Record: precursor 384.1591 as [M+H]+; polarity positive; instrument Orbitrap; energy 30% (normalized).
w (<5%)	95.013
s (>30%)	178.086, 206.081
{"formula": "C17H25N3O5S", "precursor_ion": "C17H26N3O5S+", "smiles": "O=C(NCCN1CCS(=O)(=O)CC1)C1CCCCN1C(=O)c1ccco1"}
